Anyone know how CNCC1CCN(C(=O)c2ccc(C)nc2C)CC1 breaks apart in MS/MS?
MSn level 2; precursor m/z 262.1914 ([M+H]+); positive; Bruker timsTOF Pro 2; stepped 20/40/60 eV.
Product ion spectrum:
262.1921 100
136.0762 13
134.0607 64
108.0814 2
106.0657 48
98.0970 8
91.0422 2
79.0551 8
77.0394 10
